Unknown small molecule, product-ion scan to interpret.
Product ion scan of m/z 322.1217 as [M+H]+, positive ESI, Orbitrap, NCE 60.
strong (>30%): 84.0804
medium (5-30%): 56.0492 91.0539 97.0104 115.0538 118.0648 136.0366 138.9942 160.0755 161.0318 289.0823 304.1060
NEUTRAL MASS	321.1147
PRECURSOR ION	C15H20N3O3S+
FRAGMENTS	118.0648 C8H8N+; 97.0104 C5H5S+; 84.0804 C5H10N+; 56.0492 C3H6N+
DIAGNOSTIC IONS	84.0804 = tetrahydropyridinium (piperidine type)
FORMULA	C15H19N3O3S
RDBE	8
GROUPS	amide, piperidine, thiophene
NAME	1-{3-[(3-methyl-1,2,4-oxadiazol-5-yl)methoxy]piperidino}-2-(3-thienyl)-1-ethanone
SMILES	Cc1noc(COC2CCCN(C(=O)Cc3ccsc3)C2)n1
